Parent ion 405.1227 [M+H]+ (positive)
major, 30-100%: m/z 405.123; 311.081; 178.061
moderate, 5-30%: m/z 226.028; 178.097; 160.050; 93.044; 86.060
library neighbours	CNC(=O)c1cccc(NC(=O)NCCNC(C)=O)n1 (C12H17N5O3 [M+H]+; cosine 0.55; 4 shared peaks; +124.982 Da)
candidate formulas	C18H20N4O5S (0.0 ppm), C17H28Cl2F2O2S (-0.2 ppm), C17H26FN2O2PS2 (-0.8 ppm), C12H21N8O4PS (+2.5 ppm); 93 CHNOPSFCl formulas within 5 ppm
formula	C18H20N4O5S
fragments	311.081 C12H15N4O4S+, 178.061 C8H8N3O2+, 86.060 C4H8NO+
groups	sulfonamide; benzene ring; pyridine; morpholine
smiles	c1(=O)n(CCOc2ccccc2)nc2ccc(S(=O)(=O)N3CCOCC3)cn12
instrument	Orbitrap ID-X
collision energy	NCE 20/30/60 merged
